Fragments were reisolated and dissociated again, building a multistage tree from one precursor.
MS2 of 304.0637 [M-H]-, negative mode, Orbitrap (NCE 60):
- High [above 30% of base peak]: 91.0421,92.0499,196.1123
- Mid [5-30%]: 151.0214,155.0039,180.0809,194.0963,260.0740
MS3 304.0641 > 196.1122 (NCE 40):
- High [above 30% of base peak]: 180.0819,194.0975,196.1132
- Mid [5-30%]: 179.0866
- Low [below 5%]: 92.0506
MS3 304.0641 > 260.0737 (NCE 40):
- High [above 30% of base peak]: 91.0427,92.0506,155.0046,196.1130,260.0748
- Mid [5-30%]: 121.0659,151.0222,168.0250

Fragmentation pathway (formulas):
C15H14NO4S- -(CO2)-> C14H14NO2S-
1. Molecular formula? C15H15NO4S
2. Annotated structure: Cc1ccc(C)c(S(=O)(=O)Nc2ccccc2C(=O)O)c1
